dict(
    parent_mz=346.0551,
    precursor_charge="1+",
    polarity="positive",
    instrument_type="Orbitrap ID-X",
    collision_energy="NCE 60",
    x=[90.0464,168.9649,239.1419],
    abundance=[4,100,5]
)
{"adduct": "[M+H]+", "formula": "C16H16BrN3O", "smiles": "Cc1nc(C)c2c(n1)N(Cc1ccc(Br)cc1)C(=O)CC2"}
